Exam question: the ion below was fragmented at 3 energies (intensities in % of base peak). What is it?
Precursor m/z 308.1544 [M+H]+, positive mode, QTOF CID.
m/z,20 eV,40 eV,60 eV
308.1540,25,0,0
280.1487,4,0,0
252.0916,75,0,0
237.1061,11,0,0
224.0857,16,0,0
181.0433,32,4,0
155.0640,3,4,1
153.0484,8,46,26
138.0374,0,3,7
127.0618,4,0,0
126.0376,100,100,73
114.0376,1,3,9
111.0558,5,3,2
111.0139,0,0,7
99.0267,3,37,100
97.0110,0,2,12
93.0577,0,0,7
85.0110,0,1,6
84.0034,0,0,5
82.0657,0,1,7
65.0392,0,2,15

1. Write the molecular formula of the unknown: C14H21N5OS
2. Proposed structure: CCc1cnc(CN(C)C(=O)c2cn(C(C)(C)C)nn2)s1
